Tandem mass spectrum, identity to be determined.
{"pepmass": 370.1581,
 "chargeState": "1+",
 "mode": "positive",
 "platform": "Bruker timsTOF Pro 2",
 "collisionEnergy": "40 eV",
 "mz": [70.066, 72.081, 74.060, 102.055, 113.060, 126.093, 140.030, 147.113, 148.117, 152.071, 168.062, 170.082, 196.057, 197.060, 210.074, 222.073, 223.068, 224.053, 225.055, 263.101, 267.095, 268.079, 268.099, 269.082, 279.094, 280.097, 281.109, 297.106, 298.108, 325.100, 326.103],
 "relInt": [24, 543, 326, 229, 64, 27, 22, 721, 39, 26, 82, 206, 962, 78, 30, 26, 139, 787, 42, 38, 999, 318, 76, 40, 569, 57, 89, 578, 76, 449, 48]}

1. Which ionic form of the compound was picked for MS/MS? [M+H]+
2. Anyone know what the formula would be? C17H21F2N3O4
3. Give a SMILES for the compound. CN(C)CCN(CC(=O)O)C(=O)C1CCN(c2ccc(F)c(F)c2)C1=O
